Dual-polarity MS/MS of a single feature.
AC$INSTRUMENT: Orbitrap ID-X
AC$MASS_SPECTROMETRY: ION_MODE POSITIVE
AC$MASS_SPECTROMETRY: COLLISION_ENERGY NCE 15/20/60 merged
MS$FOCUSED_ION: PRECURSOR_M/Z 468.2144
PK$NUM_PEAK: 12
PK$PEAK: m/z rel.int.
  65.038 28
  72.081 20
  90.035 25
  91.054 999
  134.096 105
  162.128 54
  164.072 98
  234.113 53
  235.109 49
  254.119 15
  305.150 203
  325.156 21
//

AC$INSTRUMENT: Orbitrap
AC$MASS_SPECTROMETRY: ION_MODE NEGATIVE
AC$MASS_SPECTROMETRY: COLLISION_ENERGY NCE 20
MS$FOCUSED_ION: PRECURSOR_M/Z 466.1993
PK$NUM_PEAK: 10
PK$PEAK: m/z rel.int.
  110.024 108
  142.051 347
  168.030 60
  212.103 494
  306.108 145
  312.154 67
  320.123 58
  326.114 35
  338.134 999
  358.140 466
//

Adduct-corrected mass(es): 467.2071 from 468.2144 as [M+H]+; 467.2066 from 466.1993 as [M-H]-.
Deduce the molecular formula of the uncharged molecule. C22H30FN3O7. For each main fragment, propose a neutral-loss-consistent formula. from the [M+H]+ precursor, 305.150 C16H21N2O4+; 234.113 C13H16NO3+; 164.072 C6H11FNO3+; 162.128 C11H16N+; 91.054 C7H7+. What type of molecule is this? Organic acids and derivatives > Peptidomimetics > Hybrid peptides. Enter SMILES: COC(=O)CC(NC(=O)C(C)NC(=O)C(NC(=O)OCc1ccccc1)C(C)C)C(=O)CF.
